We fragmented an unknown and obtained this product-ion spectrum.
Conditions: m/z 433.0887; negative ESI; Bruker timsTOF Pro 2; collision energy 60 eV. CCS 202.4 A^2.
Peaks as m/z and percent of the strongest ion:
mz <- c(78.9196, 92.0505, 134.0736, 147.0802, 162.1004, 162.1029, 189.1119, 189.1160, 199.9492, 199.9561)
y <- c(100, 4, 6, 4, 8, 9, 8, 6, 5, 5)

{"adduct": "[M-H]-", "formula": "C19H23BrN4O3", "smiles": "COc1cc(C(=O)N2CCC(c3n[nH]c(C4CC4)n3)CC2)cc(OC)c1Br", "name": "1-(4-bromo-3,5-dimethoxybenzoyl)-4-(5-cyclopropyl-1H-1,2,4-triazol-3-yl)piperidine"}
